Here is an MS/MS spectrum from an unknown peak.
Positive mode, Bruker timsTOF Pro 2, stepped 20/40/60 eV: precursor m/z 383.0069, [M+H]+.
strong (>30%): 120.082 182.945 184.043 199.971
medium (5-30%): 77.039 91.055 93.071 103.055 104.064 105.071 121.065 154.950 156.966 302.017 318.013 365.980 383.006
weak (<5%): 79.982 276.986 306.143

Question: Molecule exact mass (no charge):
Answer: 381.9987
Question: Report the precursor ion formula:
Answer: C15H16BrN2O3S+
Question: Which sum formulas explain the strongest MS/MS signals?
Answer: 302.017 C15H13BrNO+; 199.971 C7H7BrNO+; 184.043 C8H10NO2S+; 182.945 C7H4BrO+; 120.082 C8H10N+
Question: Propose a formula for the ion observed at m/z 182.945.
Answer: C7H4BrO+
Question: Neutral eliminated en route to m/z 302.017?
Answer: H3NO2S
Question: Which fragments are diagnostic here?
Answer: 77.039 = phenyl
Question: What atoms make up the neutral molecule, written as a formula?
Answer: C15H15BrN2O3S
Question: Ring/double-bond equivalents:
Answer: 9
Question: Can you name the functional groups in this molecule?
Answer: amide; sulfonamide; benzene ring; aryl bromide
Question: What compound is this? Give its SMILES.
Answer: c1cc(S(N)(=O)=O)ccc1C(C)NC(=O)c1cccc(Br)c1
